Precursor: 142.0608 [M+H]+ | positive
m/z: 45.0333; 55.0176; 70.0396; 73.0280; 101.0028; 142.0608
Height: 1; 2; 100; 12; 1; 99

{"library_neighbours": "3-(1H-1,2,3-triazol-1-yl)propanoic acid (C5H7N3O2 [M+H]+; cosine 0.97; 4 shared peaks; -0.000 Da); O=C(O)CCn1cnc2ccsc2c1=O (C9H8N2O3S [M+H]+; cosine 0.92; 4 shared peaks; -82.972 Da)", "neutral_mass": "141.0538", "candidate_formulas": "C5H7N3O2 (-2.1 ppm)", "formula": "C5H7N3O2", "name": "3-(1H-1,2,4-Triazol-1-yl)propanoic acid", "smiles": "C(=O)(O)CCn1cncn1", "instrument": "Orbitrap ID-X", "collision_energy": "20% (normalized)"}
